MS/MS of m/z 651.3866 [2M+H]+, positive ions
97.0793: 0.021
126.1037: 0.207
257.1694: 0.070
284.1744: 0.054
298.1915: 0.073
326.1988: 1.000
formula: C18H23N5O
smiles: NC1CN(C(=O)CC2CC(c3ccccc3)C2)CC1n1ccnn1
instrument: Bruker timsTOF Pro 2
collision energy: 40 eV
ccs: 246.0
